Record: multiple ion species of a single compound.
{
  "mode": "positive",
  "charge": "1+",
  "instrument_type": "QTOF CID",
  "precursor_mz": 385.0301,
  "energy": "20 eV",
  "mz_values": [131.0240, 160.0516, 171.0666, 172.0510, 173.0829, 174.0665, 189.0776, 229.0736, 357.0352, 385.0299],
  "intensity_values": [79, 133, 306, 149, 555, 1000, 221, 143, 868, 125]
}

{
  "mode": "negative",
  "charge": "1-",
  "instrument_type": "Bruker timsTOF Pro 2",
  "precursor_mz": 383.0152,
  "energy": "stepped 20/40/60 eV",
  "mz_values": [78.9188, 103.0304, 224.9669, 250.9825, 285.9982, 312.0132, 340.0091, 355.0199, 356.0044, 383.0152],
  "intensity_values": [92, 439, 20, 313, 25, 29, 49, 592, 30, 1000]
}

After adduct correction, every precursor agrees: 384.0228 from 385.0301 as [M+H]+; 384.0225 from 383.0152 as [M-H]-.
formula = C17H13BrN4O2
fragments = from the [M+H]+ precursor, 357.0352 C16H14BrN4O+, 189.0776 C9H9N4O+, 174.0665 C9H8N3O+, 173.0829 C9H9N4+, 171.0666 C9H7N4+
smiles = N#Cc1ccc(C(=O)N2CCNC(=O)C2c2ccc(Br)cc2)nc1
name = 6-[2-(4-bromophenyl)-3-oxopiperazine-1-carbonyl]pyridine-3-carbonitrile
